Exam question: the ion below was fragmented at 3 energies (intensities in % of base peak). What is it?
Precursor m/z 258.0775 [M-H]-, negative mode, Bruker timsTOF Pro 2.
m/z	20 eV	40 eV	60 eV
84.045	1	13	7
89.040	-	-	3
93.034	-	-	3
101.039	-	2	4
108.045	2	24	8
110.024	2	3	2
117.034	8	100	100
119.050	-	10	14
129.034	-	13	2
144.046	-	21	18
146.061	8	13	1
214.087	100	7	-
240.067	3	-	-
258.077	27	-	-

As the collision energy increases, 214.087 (C13H12NO2-) gives way to 117.034 (C8H5O-) as the dominant ion.
Question: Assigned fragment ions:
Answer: 214.087 C13H12NO2-; 146.061 C9H8NO-; 144.046 C9H6NO-; 129.034 C9H5O-; 119.050 C8H7O-; 117.034 C8H5O-; 108.045 C6H6NO-; 84.045 C4H6NO-
Question: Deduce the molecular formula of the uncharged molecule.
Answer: C14H13NO4
Question: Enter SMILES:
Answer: O=C(O)C1CC1C(=O)NCc1cc2ccccc2o1
